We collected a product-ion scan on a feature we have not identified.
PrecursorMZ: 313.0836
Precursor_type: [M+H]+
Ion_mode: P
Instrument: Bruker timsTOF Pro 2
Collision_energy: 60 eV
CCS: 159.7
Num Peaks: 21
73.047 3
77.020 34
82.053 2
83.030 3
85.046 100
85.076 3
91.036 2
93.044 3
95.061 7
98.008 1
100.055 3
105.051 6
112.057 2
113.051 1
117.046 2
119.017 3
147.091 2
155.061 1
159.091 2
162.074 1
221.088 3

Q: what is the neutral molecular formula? C11H15F3N2O3S
Structure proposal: n1c(C2CCS(=O)(=O)C2)noc1CC(C)(C)C(F)(F)F
